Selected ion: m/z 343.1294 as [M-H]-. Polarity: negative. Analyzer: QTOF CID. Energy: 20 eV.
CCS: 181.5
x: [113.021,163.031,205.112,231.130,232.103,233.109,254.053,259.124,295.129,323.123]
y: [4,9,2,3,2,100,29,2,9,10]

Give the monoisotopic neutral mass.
344.1370
Formula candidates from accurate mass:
C16H22F2N2O2S (-1.0 ppm), C17H23F2O3P (+4.0 ppm), C11H18ClFN10 (-6.3 ppm), C16H25O6P (-6.4 ppm), C19H18F2N2O2 (+8.8 ppm); 69 CHNOPSFCl formulas within 10 ppm
Elemental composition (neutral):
C16H22F2N2O2S
Assign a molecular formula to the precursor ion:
C16H21F2N2O2S-
Main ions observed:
323.123 C16H20FN2O2S-, 295.129 C15H20FN2OS-, 254.053 C11H11FN2O2S-, 233.109 C13H14FN2O-, 113.021 C6H3F2-
Unsaturation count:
6
Name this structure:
1-cyclopentyl-1-[(2,5-difluorophenyl)methyl]-3-(2-methanesulfinylethyl)urea
Can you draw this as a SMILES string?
CS(=O)CCNC(=O)N(Cc1cc(F)ccc1F)C1CCCC1
